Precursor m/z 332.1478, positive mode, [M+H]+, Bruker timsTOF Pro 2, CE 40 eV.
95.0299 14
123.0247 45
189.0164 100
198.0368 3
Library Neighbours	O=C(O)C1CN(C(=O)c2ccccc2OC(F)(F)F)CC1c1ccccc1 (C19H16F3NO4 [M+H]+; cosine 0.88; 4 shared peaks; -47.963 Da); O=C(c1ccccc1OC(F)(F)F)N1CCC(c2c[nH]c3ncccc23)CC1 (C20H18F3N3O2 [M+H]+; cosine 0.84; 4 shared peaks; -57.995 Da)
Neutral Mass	331.1395
Formula	C16H20F3NO3
Groups	amide, alcohol, benzene ring, pyrrolidine, trifluoromethyl
Smiles	c1ccc(C(=O)N2CCC(CO)(CCC)C2)c(OC(F)(F)F)c1
